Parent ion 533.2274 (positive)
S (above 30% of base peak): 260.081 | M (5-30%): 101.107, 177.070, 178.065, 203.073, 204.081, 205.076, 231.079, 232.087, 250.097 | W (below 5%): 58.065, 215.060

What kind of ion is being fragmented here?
[M+H]+
Neutral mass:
532.2198
Neutral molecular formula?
C29H27F3N6O
Give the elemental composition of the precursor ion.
C29H28F3N6O+
Which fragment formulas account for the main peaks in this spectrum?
260.081 C16H10N3O+; 232.087 C15H10N3+; 101.107 C5H13N2+
SMILES:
C1CN(Cc2ccc(NC(=O)c3ccc(C)c(C#Cc4cnc5[nH]ncc5c4)c3)cc2C(F)(F)F)CCN1C
Which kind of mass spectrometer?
Orbitrap ID-X
Energy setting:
60% (normalized)
